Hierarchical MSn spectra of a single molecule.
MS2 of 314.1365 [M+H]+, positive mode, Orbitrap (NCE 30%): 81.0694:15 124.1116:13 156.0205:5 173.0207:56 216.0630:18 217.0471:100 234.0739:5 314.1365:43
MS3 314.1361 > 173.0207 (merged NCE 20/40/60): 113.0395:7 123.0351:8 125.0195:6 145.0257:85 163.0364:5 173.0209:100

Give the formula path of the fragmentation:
C16H19F3NO2+ -(C8H15NO)-> C8H4F3O+
- Which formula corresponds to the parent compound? C16H18F3NO2
- Tentative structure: O=C(c1ccc(C(F)(F)F)cc1)N1CCOC2CCCCC21
